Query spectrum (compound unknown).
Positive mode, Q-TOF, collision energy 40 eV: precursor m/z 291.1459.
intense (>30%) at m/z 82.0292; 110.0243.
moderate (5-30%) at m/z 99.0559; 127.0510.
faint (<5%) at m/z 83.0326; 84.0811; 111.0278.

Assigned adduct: [M+H]+. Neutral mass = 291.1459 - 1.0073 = 290.1386 Da.
19 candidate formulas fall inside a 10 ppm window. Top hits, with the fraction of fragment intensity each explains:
C11H19FN4O4 -1.4 ppm, 99%
C14H18N4O3 +2.5 ppm, 97%
C9H19ClN8O +5.5 ppm, 99%
Parsimony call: C14H18N4O3 (+2.5 ppm, RDBE 8) beats C11H19FN4O4, which covers the fragments equally but needs more heteroatom kinds.
Proposed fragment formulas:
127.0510 C5H7N2O2+, loss of C9H12N2O
110.0243 C5H4NO2+, loss of C9H15N3O
99.0559 C4H7N2O+, loss of C10H12N2O2
82.0292 C4H4NO+, loss of C10H15N3O2
Best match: 4-methyl-N-[(1S,2R)-2-[(1-methyl-1H-pyrazol-4-yl)oxy]cyclopentyl]-1,3-oxazole-5-carboxamide (C14H18N4O3), SMILES Cc1ncoc1C(=O)NC1CCCC1Oc1cnn(C)c1
